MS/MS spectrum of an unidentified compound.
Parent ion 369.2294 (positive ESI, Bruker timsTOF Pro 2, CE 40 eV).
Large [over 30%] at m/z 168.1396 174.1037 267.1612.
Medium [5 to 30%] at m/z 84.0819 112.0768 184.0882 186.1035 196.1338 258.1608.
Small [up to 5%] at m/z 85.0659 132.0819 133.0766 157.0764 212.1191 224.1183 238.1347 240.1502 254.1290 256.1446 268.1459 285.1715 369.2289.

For [M+H]+ the neutral molecule weighs 369.2294 - 1.0073 = 368.2221.
Even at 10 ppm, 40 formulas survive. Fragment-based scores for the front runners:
C18H29FN4O3 -0.7 ppm, 96%
C19H33N2O3P -2.1 ppm, 99%
C21H28N4O2 +2.4 ppm, 100%
C20H33ClN2O2 -2.5 ppm, 99%
C14H25FN10O +6.6 ppm, 99%
The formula C21H28N4O2 best accounts for the observed fragments, at +2.4 ppm and RDBE 10.
Subformula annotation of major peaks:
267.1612 C16H19N4+, loss of C5H10O2
258.1608 C15H20N3O+, loss of C6H9NO
196.1338 C11H18NO2+, loss of C10H11N3
186.1035 C11H12N3+, loss of C10H17NO2
184.0882 C11H10N3+, loss of C10H19NO2
174.1037 C10H12N3+, loss of C11H17NO2
168.1396 C10H18NO+, loss of C11H11N3O
112.0768 C6H10NO+, loss of C15H19N3O
84.0819 C5H10N+, loss of C16H19N3O2; tetrahydropyridinium (piperidine type)
Fragment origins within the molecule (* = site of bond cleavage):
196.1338 *C(=O)C1CCCN(C(=O)C(C)(C)C)C1
174.1037 *Nc1cc(C)n(-c2ccccc2)n1
168.1396 *C1CCCN(C(=O)C(C)(C)C)C1
84.0819 *C1CCCN(*)C1
The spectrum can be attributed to 1-(2,2-dimethylpropanoyl)-N-(5-methyl-1-phenyl-1H-pyrazol-3-yl)piperidine-3-carboxamide, C21H28N4O2, Cc1cc(NC(=O)C2CCCN(C(=O)C(C)(C)C)C2)nn1-c1ccccc1.
Stereo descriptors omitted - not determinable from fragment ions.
